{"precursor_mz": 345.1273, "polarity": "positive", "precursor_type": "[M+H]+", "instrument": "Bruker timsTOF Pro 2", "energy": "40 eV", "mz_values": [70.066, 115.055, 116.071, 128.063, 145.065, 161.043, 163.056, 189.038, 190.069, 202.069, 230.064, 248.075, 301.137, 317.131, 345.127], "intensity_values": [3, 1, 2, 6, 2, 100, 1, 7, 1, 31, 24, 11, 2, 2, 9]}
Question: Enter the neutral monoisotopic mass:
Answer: 344.1195
Question: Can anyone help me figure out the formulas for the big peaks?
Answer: 230.064 C13H12NOS+; 202.069 C12H12NS+
Question: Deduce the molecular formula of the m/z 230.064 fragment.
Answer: C13H12NOS+
Question: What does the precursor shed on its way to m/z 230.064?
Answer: C5H9NO2
Question: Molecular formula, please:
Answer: C18H20N2O3S
Question: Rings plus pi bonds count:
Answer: 10
Question: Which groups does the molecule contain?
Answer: carboxylic acid; amide; benzene ring; pyrrolidine; thiazole
Question: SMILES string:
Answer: Cc1ccc(-c2nc(C)sc2CC(=O)N2CCCC2C(=O)O)cc1
